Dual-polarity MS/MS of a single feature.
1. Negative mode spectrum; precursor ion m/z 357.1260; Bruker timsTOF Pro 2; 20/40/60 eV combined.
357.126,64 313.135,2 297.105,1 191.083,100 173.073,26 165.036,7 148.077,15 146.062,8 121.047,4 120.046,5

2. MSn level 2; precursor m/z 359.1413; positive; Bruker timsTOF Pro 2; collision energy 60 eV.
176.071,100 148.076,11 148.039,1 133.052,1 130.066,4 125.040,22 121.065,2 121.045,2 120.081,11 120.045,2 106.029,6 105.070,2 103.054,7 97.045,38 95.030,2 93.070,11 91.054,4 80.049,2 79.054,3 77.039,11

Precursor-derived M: 358.1333 from 357.1260 as [M-H]-; 358.1340 from 359.1413 as [M+H]+.
{"formula": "C19H19FN2O4", "fragments": "from the [M+H]+ precursor, 176.071 C10H10NO2+, 148.076 C9H10NO+, 120.081 C8H10N+, 97.045 C6H6F+, 77.039 C6H5+", "smiles": "O=C(O)CC(NC(=O)c1cc2c([nH]c1=O)CCCC2)c1ccc(F)cc1"}
